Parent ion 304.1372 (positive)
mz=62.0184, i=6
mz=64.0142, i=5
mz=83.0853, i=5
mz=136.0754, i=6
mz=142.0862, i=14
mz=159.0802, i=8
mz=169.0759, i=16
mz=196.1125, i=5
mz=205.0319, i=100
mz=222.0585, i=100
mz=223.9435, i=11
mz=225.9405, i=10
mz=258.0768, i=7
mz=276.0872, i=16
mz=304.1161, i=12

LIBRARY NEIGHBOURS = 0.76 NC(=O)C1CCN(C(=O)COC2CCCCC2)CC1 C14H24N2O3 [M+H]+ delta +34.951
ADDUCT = [M+H]+
CANDIDATE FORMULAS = C8H23FN5O2PS (+1.7 ppm), C17H21NO2S (+2.1 ppm), C12H16F3N5O (-2.5 ppm), C9H17N7O5 (+2.7 ppm), C14H20ClF2N3 (-4.8 ppm); 15 CHNOPSFCl formulas within 5 ppm
FORMULA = C17H21NO2S
FRAGMENTS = 222.0585 C11H12NO2S+, 205.0319 C11H9O2S+, 83.0853 C6H11+
SMILES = Cc1ccc2cc(S(=O)(=O)NC3CCCCC3)ccc2c1
INSTRUMENT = Orbitrap ID-X
COLLISION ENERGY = 20% (normalized)
